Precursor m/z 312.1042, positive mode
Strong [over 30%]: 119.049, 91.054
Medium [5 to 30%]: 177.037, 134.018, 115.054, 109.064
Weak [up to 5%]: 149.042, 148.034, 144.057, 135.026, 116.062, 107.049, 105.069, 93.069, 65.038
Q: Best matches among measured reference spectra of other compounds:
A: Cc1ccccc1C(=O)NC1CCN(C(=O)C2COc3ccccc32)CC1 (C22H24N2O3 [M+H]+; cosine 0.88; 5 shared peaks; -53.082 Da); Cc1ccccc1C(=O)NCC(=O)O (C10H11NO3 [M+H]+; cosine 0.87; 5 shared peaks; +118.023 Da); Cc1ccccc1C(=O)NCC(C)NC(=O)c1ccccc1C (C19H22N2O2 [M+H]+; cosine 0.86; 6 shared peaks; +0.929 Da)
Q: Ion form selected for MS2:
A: [M+H]+
Q: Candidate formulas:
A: C7H17ClF3N5O3 (-0.9 ppm), C9H17N3O9 (+1.4 ppm), C18H17NO2S (-3.5 ppm), C12H16F3NO5 (-3.6 ppm), C16H11F2N5 (-4.3 ppm); 26 CHNOPSFCl formulas within 5 ppm
Q: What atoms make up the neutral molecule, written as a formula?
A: C18H17NO2S
Q: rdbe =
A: 11
Q: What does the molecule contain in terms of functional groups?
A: amide, benzene ring, furan, thiophene
Q: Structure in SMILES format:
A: c1ccc(C)c(C(=O)NCCc2ccc(-c3ccoc3)s2)c1
Q: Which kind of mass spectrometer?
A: Orbitrap ID-X
Q: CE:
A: NCE 60%
